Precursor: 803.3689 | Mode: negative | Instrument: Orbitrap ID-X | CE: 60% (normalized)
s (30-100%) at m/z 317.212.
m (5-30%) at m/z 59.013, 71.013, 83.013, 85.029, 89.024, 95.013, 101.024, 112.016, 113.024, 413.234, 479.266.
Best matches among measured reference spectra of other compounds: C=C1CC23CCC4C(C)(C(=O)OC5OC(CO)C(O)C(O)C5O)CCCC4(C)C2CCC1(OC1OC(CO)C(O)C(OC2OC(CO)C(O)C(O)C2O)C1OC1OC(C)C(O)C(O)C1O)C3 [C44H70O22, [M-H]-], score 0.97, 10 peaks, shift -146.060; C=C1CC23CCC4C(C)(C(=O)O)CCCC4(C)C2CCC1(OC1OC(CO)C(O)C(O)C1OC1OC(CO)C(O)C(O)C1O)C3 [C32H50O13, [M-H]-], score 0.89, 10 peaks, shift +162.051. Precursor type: [M-H]-. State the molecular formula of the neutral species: C38H60O18. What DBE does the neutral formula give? 9. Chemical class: Prenol lipids. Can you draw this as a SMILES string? C=C1CC23CCC4C(C)(C(=O)O)CCCC4(C)C2CCC1(OC1OC(CO)C(O)C(OC2OC(CO)C(O)C(O)C2O)C1OC1OC(CO)C(O)C(O)C1O)C3. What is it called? Rebaudioside B.
